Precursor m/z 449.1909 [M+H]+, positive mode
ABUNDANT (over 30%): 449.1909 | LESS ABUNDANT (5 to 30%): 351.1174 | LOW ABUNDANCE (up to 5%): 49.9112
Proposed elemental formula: C21H23F3N6O2. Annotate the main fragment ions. 351.1174 C15H14F3N6O+. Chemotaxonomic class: Imidazopyrimidines / Purines and purine derivatives. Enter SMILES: c1nc(NC2CCC(O)CC2)nc2c1nc(Nc1c(F)cc(F)cc1F)n2C1CCOC1. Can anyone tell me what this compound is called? Tanzisertib. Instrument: Orbitrap ID-X. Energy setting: NCE 20%.
